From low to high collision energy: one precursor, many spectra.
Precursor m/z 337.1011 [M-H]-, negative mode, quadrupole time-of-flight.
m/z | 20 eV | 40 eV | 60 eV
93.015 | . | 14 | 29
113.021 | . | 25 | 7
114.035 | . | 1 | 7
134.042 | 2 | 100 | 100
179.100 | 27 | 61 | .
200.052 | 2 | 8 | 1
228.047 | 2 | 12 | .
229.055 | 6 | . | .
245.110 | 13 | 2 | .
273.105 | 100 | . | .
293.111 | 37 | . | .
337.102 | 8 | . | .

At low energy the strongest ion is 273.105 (C15H14FN2O2-), but at high energy 134.042 (C8H5FN-) outgrows it.
FRAGMENTS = 293.111 C15H15F2N2O2-; 273.105 C15H14FN2O2-; 245.110 C14H14FN2O-; 228.047 C13H7FNO2-; 134.042 C8H5FN-; 113.021 C6H3F2-; 93.015 C6H2F-
FORMULA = C16H16F2N2O4
SMILES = CN(C)C(CNC(=O)c1cc(C(=O)O)co1)c1c(F)cccc1F
